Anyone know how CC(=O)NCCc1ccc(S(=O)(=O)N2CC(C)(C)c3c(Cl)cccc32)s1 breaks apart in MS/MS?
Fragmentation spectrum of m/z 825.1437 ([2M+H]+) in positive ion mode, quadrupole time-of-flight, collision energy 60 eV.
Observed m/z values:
mass  rel_int
111.025  0.09
131.073  0.17
145.089  0.08
181.066  1.00
182.077  0.06
196.053  0.28
Collision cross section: 271.5
